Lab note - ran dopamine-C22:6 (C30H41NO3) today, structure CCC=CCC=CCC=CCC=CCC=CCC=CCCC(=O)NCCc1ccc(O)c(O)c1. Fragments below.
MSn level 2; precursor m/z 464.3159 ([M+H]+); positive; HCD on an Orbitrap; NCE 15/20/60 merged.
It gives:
strong (>30%): 91.054 [C7H7+] 137.060 [C8H9O2+] 154.086 [C8H12NO2+]
medium (5-30%): 67.054 [C5H7+] 79.054 [C6H7+] 81.070 [C6H9+] 93.070 [C7H9+] 105.070 [C8H9+] 117.070 [C9H9+] 119.049 [C8H7O+] 119.085 [C9H11+] 131.086 [C10H11+]
